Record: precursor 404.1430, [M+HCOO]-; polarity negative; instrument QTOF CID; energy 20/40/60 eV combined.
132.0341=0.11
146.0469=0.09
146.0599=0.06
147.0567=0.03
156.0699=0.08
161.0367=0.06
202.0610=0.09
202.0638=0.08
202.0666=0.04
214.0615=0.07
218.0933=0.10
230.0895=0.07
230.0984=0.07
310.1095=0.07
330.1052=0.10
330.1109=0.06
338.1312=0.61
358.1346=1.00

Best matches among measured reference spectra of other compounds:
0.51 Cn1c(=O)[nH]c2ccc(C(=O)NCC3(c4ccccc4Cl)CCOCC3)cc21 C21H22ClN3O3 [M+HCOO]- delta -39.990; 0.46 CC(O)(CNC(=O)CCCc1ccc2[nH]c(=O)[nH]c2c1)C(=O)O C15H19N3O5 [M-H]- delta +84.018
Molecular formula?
C19H19F2N3O2
Assigned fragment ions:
358.1346 C19H18F2N3O2-; 338.1312 C19H17FN3O2-; 218.0933 C11H12N3O2-
Name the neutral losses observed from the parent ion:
CH2O2 (formic acid from the adduct) to 358.1346
Translate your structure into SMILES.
c12cc(C(=O)NCCc3c(F)cccc3F)ccc1N(C)CCC(=O)N2
Q: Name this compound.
N-[2-(2,6-difluorophenyl)ethyl]-1-methyl-4-oxo-2,3,4,5-tetrahydro-1H-1,5-benzodiazepine-7-carboxamide
